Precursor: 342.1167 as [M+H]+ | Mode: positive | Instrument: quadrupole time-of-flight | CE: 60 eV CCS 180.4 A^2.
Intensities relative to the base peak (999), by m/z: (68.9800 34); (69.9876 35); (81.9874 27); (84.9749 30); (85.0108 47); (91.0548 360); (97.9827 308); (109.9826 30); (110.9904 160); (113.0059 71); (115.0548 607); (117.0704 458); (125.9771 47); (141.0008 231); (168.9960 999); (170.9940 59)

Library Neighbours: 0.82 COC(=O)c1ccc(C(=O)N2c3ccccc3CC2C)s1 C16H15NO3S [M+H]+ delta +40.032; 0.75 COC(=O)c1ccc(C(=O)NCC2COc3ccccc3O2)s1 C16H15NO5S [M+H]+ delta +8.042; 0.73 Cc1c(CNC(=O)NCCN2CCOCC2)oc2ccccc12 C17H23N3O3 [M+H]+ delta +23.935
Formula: C19H19NO3S
Fragments: 168.9960 C7H5O3S+, 141.0008 C6H5O2S+, 117.0704 C9H9+, 115.0548 C9H7+, 113.0059 C5H5OS+, 110.9904 C5H3OS+, 97.9827 C4H2OS+, 91.0548 C7H7+
Diagnostic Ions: 91.0548 = benzyl/tropylium
Rdbe: 11
Smiles: COC(=O)c1ccc(C(=O)N(C2CC2)C2Cc3ccccc3C2)s1
